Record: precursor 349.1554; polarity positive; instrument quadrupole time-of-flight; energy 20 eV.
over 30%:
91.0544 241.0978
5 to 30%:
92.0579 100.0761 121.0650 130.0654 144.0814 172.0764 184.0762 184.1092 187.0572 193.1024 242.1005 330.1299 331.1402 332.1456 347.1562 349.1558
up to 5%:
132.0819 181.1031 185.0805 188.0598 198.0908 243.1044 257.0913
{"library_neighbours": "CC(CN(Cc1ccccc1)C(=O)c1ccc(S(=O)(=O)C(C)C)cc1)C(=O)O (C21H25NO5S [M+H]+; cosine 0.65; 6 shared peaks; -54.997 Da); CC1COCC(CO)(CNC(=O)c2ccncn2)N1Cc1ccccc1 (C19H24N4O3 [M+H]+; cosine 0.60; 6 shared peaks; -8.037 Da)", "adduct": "[M+H]+", "candidate_formulas": "C21H20N2O3 (+2.1 ppm), C13H21F5N2O3 (+2.6 ppm), C18H24ClF3O (+3.9 ppm), C11H26FN2O7P (+5.6 ppm), C14H17FN8O2 (+6.5 ppm); 69 CHNOPSFCl formulas within 10 ppm", "formula": "C21H20N2O3", "smiles": "O=C(NCc1cccc(COCc2ccccc2)c1)c1cc[nH]c(=O)c1"}
